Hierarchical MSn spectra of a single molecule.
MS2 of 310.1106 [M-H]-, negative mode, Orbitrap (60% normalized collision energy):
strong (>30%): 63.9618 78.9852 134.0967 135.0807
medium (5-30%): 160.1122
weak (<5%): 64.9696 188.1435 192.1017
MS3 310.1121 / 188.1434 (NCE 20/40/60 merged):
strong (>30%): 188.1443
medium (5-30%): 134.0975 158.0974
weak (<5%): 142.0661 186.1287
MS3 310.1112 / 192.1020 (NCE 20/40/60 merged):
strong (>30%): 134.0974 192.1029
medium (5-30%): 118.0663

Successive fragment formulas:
C15H20NO4S-, minus C2H2O4S gives C13H18N-
C15H20NO4S-, minus C4H6O2S gives C11H14NO2-
- Molecular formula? C15H21NO4S
- SMILES: CC(C)c1ccc(OCC(=O)NC2CCS(=O)(=O)C2)cc1
